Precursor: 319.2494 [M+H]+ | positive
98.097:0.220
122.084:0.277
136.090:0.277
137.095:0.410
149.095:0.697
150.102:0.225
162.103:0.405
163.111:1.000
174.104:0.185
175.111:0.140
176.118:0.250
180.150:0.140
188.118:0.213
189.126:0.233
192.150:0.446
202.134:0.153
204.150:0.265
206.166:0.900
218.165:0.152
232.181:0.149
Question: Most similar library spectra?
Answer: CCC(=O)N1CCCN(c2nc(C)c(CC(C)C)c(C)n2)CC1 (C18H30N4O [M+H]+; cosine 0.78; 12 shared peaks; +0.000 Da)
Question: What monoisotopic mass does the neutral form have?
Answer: 318.2420
Question: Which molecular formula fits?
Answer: C18H30N4O
Question: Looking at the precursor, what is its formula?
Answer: C18H31N4O+
Question: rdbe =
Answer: 6
Question: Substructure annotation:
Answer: amide; piperidine; pyrimidine
Question: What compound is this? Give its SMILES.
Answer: CC(=O)NCC1CCCN(c2nc(C)c(CC(C)C)c(C)n2)C1
Question: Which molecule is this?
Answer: N-({1-[4,6-dimethyl-5-(2-methylpropyl)pyrimidin-2-yl]piperidin-3-yl}methyl)acetamide
Question: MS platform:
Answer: Bruker timsTOF Pro 2
Question: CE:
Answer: 60 eV
Question: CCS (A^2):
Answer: 180.5
